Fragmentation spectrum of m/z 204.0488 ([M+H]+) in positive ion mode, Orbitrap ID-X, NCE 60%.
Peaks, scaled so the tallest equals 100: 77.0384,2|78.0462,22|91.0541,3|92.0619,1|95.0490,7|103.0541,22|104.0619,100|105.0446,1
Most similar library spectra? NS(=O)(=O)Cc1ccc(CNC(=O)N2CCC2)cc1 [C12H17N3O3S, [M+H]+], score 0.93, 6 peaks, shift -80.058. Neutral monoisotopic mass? 203.0416. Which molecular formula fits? C8H10FNO2S. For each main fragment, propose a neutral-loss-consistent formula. 104.0619 C8H8+, 103.0541 C8H7+, 78.0462 C6H6+. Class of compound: Benzenoids > Benzene and substituted derivatives > Phenethylamines. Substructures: primary amine; benzene ring. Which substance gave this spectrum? 4-(2-Aminoethyl)benzenesulfonyl fluoride. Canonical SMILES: NCCc1ccc(S(=O)(=O)F)cc1.
